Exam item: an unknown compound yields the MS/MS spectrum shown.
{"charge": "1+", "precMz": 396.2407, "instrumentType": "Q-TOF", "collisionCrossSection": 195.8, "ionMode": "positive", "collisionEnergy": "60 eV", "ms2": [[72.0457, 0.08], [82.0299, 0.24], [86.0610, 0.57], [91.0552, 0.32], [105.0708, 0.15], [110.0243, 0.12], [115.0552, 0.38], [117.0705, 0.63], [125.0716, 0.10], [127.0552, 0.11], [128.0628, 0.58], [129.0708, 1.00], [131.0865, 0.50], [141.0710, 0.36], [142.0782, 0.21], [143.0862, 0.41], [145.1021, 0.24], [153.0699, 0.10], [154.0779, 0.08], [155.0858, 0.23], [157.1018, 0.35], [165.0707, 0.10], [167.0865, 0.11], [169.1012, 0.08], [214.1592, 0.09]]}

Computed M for [M+H]+: 396.2407 - 1.0073 = 395.2334
Candidates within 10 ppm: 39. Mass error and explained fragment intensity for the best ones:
C22H29N5O2 +3.3 ppm, 100%
C19H33N5O2S -5.2 ppm, 97%
C24H30FN3O -9.8 ppm, 98%
Fragment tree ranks C22H29N5O2 first (+3.3 ppm, RDBE 11).
What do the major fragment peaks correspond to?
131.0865 C10H11+, loss of C12H19N5O2
129.0708 C10H9+, loss of C12H21N5O2
128.0628 C10H8+, loss of C12H22N5O2
117.0705 C9H9+, loss of C13H21N5O2
86.0610 C4H8NO+, loss of C18H22N4O
Bond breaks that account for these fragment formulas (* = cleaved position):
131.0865 *CCCCc1ccccc1*
129.0708 *CCCCc1ccccc1*
117.0705 *CCCc1ccccc1*
86.0610 *CC(=O)N(C)C
The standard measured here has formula C22H29N5O2 and structure CN(C)C(=O)Cn1cc(C(=O)N2CCCC3(CCCCc4ccccc43)C2)nn1.
